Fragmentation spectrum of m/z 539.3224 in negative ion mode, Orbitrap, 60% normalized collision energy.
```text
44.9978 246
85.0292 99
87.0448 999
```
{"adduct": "[M+HCOO]-", "candidate_formulas": "C28H46O7 (-0.3 ppm), C21H43F5N4O3 (-2.7 ppm), C26H52Cl2N2S (+2.8 ppm), C29H42N4O3 (-3.0 ppm), C32H46O2S (+4.7 ppm); 44 CHNOPSFCl formulas within 5 ppm", "formula": "C28H46O7", "fragments": "87.0448 C4H7O2-, 85.0292 C4H5O2-", "class": "Steroids and steroid derivatives / Bile acids, alcohols and derivatives", "np_class": "Terpenoids; Steroids", "smiles": "CC(C)C(C)(O)CC(O)C(C)(O)C1CCC2(O)C3=CC(=O)C4CC(O)C(O)CC4(C)C3CCC12C", "name": "Panuosterone", "reported_from": "Tapinella panuoides"}
